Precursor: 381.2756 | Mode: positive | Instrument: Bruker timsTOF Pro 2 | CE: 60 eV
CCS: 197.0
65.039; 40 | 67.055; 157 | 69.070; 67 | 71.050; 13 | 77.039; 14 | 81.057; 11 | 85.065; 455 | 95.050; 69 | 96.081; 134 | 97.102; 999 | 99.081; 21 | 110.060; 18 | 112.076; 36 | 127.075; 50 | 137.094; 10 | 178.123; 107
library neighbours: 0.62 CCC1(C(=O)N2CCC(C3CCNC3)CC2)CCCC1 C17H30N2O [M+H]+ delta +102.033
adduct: [M+H]+
neutral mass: 380.2675
formula: C21H36N2O4
fragments: 97.102 C7H13+, 85.065 C5H9O+, 67.055 C5H7+
smiles: CCC1(C(=O)N2CCC(O)(CNC(=O)C3(CCOC)CC3)CC2)CCCC1
